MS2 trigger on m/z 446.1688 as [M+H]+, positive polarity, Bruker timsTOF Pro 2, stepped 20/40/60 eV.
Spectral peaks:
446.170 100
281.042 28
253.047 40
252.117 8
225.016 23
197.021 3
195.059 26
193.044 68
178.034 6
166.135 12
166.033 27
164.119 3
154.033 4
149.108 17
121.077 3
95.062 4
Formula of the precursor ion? C21H28N5O2S2+. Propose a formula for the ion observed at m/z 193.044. C9H9N2OS+. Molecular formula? C21H27N5O2S2. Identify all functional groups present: amide, thioether, piperidine, thiophene, pyrazole, pyrimidine. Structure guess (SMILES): Cc1sc2nc(CSC(C)C(=O)N3CCCCC3c3cnn(C)c3)[nH]c(=O)c2c1C.
